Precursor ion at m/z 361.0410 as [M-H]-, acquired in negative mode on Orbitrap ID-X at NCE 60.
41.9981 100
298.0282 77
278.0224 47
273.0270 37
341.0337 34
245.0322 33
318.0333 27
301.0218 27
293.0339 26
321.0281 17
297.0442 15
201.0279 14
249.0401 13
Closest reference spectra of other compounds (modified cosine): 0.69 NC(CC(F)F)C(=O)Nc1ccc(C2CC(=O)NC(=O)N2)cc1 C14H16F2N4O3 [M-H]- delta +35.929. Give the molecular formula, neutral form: C15H8F6N2O2. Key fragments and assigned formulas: 341.0337 C15H6F5N2O2-; 301.0218 C15H4F3N2O2-; 273.0270 C14H4F3N2O-; 245.0322 C13H4F3N2-; 41.9981 CNO-. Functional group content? phenol, benzene ring, imidazole, trifluoromethyl. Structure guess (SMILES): O=c1[nH]c2cc(C(F)(F)F)ccc2n1-c1cc(C(F)(F)F)ccc1O.
